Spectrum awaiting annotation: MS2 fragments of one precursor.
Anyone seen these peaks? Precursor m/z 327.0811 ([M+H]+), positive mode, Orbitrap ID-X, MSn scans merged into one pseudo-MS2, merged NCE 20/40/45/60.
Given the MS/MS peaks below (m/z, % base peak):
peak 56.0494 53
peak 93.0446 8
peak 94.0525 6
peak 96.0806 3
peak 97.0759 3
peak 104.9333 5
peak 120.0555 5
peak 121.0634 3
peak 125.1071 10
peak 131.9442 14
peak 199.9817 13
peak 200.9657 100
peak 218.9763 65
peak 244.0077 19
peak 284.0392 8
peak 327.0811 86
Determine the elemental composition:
C13H19BrN4O
Annotated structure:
Cc1c(Br)c(C(=O)N2CCN3CCCC3C2)nn1C
Identified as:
2-[(4-bromo-1,5-dimethyl-1H-pyrazol-3-yl)carbonyl]octahydropyrrolo[1,2-a]pyrazine
